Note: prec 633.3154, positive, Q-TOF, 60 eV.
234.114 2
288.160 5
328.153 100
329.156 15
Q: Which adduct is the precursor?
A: [2M+Na]+
Q: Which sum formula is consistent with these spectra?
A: C17H23NO4
Q: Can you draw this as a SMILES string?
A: COC1CC(CO)N(C(=O)c2ccc(OCC3CC3)cc2)C1
